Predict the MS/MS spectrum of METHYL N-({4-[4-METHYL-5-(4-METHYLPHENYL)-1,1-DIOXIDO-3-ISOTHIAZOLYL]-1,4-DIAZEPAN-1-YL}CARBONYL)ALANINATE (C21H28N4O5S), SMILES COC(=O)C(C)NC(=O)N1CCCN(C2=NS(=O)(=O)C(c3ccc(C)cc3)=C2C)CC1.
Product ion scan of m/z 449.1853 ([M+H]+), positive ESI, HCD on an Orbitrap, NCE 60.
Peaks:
peak_mz	int
125.0704	100
56.0492	22
346.1217	16
282.1602	10
171.1040	10
172.1116	8
185.1067	8
213.1386	8
131.0850	7
84.0439	7
82.0646	7
55.0539	6
228.1491	6
56.0128	6
156.0802	5
158.0959	5
184.1117	5
199.1225	5
239.1537	5
320.1429	4
